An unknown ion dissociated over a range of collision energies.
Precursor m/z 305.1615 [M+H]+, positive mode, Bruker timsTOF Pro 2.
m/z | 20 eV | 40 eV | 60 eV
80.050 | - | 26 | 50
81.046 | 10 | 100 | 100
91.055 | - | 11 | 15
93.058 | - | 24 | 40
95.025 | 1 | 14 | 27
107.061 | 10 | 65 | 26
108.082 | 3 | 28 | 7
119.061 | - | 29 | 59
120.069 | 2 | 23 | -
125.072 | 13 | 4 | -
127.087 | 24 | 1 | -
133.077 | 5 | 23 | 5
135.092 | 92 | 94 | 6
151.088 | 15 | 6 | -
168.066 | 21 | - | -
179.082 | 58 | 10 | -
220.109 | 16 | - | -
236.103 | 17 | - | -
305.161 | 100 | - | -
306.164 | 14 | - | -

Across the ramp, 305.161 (C15H21N4O3+) is the base peak at the low end and 81.046 (C4H5N2+) at the high end.
Fragment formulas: 236.103 C11H14N3O3+; 220.109 C11H14N3O2+; 179.082 C9H11N2O2+; 168.066 C8H10NO3+; 151.088 C8H11N2O+; 135.092 C8H11N2+; 133.077 C8H9N2+; 127.087 C6H11N2O+. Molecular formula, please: C15H20N4O3. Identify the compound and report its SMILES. n1cc(C2OCCCC2C(=O)N2CC(=O)N(C3CC3)C2)c[nH]1.
